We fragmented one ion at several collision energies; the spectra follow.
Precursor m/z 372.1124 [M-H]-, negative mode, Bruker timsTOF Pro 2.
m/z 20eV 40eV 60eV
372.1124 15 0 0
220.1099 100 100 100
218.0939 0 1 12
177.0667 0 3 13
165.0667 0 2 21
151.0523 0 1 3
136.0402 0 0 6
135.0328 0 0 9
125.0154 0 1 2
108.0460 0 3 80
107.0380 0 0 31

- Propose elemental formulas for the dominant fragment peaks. 220.1099 C11H14N3O2-, 218.0939 C11H12N3O2-, 177.0667 C9H9N2O2-, 165.0667 C8H9N2O2-, 108.0460 C6H6NO-
- Predicted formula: C19H20ClN3O3
- SMILES: Cc1cc(=O)c(C(=O)N2CCN(C(=O)Cc3cccc(Cl)c3)CC2)c[nH]1
